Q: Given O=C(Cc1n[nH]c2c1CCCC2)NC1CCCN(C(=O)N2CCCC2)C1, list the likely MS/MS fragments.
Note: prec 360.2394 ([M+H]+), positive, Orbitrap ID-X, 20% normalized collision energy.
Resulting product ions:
84.0806,41% "C5H10N+"
162.1028,2% "C9H12N3+"
163.0868,2% "C9H11N2O+"
181.1338,6% "C10H17N2O+"
198.1602,24% "C10H20N3O+"
245.1763,35% "C14H21N4+"
289.1663,31% "C15H21N4O2+"
360.2393,100% "C19H30N5O2+"
